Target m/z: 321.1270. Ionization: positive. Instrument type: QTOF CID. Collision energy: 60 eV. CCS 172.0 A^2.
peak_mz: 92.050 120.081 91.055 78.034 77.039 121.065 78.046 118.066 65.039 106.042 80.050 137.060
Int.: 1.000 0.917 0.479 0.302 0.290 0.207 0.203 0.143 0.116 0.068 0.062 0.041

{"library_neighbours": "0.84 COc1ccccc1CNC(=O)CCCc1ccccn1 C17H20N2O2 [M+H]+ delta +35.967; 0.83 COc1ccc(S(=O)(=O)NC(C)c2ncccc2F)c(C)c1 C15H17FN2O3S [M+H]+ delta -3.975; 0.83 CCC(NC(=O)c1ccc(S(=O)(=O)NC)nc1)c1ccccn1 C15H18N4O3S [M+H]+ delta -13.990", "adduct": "[M+H]+", "formula": "C16H20N2O3S", "fragments": "120.081 C8H10N+; 92.050 C6H6N+; 91.055 C7H7+; 78.034 C5H4N+; 77.039 C6H5+", "smiles": "CCC(NS(=O)(=O)c1ccc(OC)cc1C)c1ccccn1"}
